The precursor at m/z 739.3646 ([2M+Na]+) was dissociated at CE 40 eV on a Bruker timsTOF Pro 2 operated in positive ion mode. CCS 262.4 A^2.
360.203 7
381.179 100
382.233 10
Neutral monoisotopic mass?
358.1893
Molecular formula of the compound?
C20H26N2O4
